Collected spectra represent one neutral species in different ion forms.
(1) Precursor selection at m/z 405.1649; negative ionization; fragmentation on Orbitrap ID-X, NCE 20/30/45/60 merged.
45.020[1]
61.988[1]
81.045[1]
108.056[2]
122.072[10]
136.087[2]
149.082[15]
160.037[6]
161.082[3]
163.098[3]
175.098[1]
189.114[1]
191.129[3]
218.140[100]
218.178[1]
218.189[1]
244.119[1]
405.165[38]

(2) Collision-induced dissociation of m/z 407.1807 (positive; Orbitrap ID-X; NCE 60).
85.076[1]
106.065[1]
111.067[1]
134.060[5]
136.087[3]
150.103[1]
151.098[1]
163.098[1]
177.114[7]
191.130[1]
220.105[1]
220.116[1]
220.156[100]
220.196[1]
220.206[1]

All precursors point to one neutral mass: 406.1722 from 405.1649 as [M-H]-; 406.1734 from 407.1807 as [M+H]+.
Q: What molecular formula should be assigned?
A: C19H21F3N6O
Q: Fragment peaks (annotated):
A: from the [M+H]+ precursor, 220.156 C11H18N5+; 177.114 C9H13N4+
Q: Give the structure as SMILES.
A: CC1CN=C2C=C(N3CCN(C(=O)Nc4ccc(C(F)(F)F)cc4)CC3)N=CN21
Q: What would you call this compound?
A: 4-{3-METHYL-2H,3H-IMIDAZO[1,2-C]PYRIMIDIN-7-YL}-N-[4-(TRIFLUOROMETHYL)PHENYL]PIPERAZINE-1-CARBOXAMIDE
